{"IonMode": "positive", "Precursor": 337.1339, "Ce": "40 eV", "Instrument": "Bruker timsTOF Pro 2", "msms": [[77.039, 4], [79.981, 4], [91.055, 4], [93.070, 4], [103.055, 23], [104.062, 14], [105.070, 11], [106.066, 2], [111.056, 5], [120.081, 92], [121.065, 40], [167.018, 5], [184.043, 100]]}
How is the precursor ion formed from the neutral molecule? [M+H]+
Give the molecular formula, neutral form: C15H20N4O3S
Structure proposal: CN(Cc1nc(C2CC2)no1)C(C)c1ccc(S(N)(=O)=O)cc1
Identified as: 4-(1-{[(3-cyclopropyl-1,2,4-oxadiazol-5-yl)methyl](methyl)amino}ethyl)benzene-1-sulfonamide
